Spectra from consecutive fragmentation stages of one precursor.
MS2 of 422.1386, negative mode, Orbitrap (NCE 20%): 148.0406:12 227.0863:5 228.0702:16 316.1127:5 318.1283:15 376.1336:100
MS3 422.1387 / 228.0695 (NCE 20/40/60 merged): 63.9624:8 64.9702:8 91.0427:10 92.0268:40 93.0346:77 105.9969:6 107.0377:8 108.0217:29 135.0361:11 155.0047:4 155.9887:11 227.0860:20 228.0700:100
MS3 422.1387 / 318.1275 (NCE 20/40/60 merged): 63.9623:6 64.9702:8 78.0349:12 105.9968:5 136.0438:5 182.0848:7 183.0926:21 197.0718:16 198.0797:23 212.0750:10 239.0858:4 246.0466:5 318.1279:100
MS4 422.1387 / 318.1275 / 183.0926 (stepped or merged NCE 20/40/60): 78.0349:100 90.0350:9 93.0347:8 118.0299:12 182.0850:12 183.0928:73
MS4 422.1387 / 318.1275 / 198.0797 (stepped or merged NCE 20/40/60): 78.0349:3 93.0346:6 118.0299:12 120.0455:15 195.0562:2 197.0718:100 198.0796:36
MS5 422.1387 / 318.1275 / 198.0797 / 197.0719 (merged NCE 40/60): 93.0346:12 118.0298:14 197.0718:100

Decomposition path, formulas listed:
C19H24N3O6S-, minus C9H10N2O3 gives C10H14NO3S-
C19H24N3O6S-, minus C3H4O4 gives C16H20N3O2S-
ADDUCT: [M+HCOO]-
FORMULA: C18H23N3O4S
SMILES: CCC(C)NS(=O)(=O)c1ccc(OCC(=O)NCc2ccncc2)cc1
